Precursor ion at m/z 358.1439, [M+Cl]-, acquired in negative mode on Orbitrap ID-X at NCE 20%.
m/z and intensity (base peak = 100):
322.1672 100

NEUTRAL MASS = 323.1746
FORMULA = C18H21N5O
SMILES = CC(C)CC(C(=O)Nc1cccc(-c2ncn[nH]2)c1)n1cccc1
